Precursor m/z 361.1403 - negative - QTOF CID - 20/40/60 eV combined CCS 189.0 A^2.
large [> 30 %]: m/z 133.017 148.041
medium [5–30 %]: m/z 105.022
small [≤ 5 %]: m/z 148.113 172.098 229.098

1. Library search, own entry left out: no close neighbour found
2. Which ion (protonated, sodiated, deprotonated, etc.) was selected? [M-H]-
3. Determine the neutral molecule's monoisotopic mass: 362.1478
4. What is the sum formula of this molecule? C18H22N2O6
5. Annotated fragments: 148.041 C8H6NO2-; 133.017 C7H3NO2-; 105.022 C6H3NO-
6. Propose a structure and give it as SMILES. COc1cc(C#N)ccc1OCC(=O)N(CCC(=O)O)C1CCOCC1
7. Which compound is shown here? 3-[2-(4-cyano-2-methoxyphenoxy)-N-(oxan-4-yl)acetamido]propanoic acid
